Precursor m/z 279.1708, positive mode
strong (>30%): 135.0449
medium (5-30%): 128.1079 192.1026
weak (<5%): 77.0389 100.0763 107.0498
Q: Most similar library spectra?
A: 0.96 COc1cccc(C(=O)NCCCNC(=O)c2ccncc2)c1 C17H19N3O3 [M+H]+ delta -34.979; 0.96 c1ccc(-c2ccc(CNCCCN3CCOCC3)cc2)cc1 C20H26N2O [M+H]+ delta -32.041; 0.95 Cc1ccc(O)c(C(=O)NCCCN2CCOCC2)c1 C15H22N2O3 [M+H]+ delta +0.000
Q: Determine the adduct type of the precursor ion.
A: [M+H]+
Q: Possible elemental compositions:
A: C15H22N2O3 (+1.7 ppm), C13H24F2N2S (+2.5 ppm), C9H23N6O2P (+5.4 ppm), C15H22F4 (-8.1 ppm); 12 CHNOPSFCl formulas within 10 ppm
Q: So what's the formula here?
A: C15H22N2O3
Q: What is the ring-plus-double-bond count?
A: 6
Q: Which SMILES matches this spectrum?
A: Cc1cccc(C(=O)NCCCN2CCOCC2)c1O
Q: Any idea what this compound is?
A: 2-hydroxy-3-methyl-N-[3-(morpholin-4-yl)propyl]benzamide
Q: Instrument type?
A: Bruker timsTOF Pro 2
Q: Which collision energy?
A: 40 eV
Q: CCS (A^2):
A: 164.6
